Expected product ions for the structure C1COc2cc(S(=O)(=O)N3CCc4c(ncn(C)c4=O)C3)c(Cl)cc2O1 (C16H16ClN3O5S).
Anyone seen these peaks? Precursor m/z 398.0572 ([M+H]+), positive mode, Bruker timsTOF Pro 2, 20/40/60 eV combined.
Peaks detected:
high (> 30 %): 164.0826 [C8H10N3O+], 169.0057 [C8H6ClO2+], 398.0586 [C16H17ClN3O5S+]
mid (5–30 %): 136.0639, 137.0711 [C7H9N2O+], 140.9745 [C6H2ClO2+], 185.0008 [C6H5N2O3S+], 232.9674 [C8H6ClO4S+]
low (≤ 5 %): 107.0613, 112.9798, 123.0560 [C6H7N2O+]
Ion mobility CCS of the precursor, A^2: 191.3
